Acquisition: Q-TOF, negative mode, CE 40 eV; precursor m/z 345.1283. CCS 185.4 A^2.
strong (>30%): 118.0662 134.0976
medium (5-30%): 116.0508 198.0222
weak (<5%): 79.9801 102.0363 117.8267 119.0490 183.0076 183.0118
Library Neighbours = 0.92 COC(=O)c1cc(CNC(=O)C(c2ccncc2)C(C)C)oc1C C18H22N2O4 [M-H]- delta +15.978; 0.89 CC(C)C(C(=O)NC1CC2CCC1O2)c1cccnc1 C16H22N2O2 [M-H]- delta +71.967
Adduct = [M-H]-
Formula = C18H22N2O3S
Fragments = 198.0222 C8H8NO3S-, 134.0976 C9H12N-, 118.0662 C8H8N-
Smiles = CC(C)C(CNS(=O)(=O)c1ccc2c(c1)CCO2)c1cccnc1
Name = N-[3-methyl-2-(pyridin-3-yl)butyl]-2,3-dihydro-1-benzofuran-5-sulfonamide
